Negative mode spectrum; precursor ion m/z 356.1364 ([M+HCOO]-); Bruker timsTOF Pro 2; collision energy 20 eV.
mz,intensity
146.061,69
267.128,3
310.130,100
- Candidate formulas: C16H17N5O2 (-0.1 ppm), C10H23Cl2N7 (-3.2 ppm), C15H21NO6 (+4.2 ppm), C15H22ClN3O2 (-6.0 ppm), C14H16F3N5 (+7.8 ppm); 26 CHNOPSFCl formulas within 10 ppm
- Which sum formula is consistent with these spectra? C16H17N5O2
- Molecular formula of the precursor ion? C17H18N5O4-
- Write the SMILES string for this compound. C1Cc2nnc(CNC(=O)NCc3cc4ccccc4o3)n2C1
